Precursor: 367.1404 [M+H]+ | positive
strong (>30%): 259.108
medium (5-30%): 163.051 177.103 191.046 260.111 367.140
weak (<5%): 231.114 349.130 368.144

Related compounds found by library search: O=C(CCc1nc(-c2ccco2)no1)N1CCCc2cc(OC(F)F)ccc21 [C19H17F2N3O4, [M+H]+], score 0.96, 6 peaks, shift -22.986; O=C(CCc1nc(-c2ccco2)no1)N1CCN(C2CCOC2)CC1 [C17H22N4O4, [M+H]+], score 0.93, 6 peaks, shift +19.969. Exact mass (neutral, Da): 366.1328. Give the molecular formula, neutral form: C19H18N4O4. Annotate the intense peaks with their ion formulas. 191.046 C9H7N2O3+, 177.103 C10H13N2O+, 163.051 C8H7N2O2+. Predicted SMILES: N(C(=O)CCc1nc(-c2ccco2)no1)c1ccc2c(c1)CCC(=O)N2C. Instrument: Bruker timsTOF Pro 2. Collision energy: 20 eV. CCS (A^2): 193.5.
